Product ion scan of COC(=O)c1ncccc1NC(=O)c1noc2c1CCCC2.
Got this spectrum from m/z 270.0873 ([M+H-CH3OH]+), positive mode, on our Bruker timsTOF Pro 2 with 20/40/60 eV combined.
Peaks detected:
       mz intensity annotation
-----------------------------
  270.087       100 C14H12N3O3+
   78.034        77    C5H4N+
  226.097        32 C13H12N3O+
  170.071        11  C10H8N3+
  121.039        10  C6H5N2O+
  242.093         8 C13H12N3O2+
  119.024         8  C6H3N2O+
   93.045         6   C5H5N2+
  127.035         5
  156.057         5   C9H6N3+
  103.029         5   C6H3N2+
  198.066         5 C11H8N3O+
   77.038         5
  172.086         4 C10H10N3+
  183.078         4
  182.071         4  C11H8N3+
  186.068         4 C10H8N3O+
  198.102         4 C12H12N3+
Ion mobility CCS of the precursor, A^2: 157.2
